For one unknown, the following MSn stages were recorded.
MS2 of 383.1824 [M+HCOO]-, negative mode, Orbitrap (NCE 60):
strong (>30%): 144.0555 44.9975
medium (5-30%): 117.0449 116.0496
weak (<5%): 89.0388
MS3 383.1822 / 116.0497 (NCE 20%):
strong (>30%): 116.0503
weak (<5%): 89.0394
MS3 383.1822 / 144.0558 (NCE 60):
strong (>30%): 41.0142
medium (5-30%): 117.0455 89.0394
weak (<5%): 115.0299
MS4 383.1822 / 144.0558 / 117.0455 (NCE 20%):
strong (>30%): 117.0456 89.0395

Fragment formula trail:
C19H23N6O3-, minus C11H17N3O3 gives C8H6N3-, minus CHN gives C7H5N2-
Anyone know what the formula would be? C18H22N6O
What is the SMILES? Cc1c(C(=O)NCCn2cc(-c3ccccc3)nn2)cnn1C(C)C
